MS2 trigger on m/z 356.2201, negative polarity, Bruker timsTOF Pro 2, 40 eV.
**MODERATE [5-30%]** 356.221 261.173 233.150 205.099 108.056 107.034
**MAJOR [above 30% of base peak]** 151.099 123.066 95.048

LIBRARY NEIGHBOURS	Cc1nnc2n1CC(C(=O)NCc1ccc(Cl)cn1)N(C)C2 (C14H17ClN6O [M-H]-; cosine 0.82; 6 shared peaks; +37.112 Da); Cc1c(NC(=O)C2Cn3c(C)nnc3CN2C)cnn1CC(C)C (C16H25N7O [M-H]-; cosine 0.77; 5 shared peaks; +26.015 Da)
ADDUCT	[M-H]-
FORMULA	C18H27N7O
FRAGMENTS	261.173 C14H21N4O-; 151.099 C7H11N4-; 123.066 C5H7N4-
GROUPS	amide, tertiary amine, pyrazole
SMILES	C1CCCCC1c1nn(C)cc1NC(=O)C1Cn2c(C)nnc2CN1C
